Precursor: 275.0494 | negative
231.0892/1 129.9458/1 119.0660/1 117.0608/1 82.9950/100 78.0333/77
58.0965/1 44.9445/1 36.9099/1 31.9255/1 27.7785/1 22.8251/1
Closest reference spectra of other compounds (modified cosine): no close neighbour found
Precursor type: [M-H]-
neutral_monoisotopic_mass: 276.0569
Candidate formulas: C13H12N2O3S (-0.7 ppm), C13H10ClFN4 (-4.1 ppm), C13H15ClF2S (+5.7 ppm), C11H11F3N2OS (+8.2 ppm), C9H14ClN4O2P (+8.6 ppm); 47 CHNOPSFCl formulas within 10 ppm
Assigned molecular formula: C13H12N2O3S
Which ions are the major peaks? 82.9950 C4H3S-, 78.0333 C5H4N-
Q: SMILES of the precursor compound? CC(NC(=O)c1ccc(C(=O)O)nc1)c1ccsc1
MS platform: Bruker timsTOF Pro 2
CE: 60 eV
CCS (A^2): 183.8
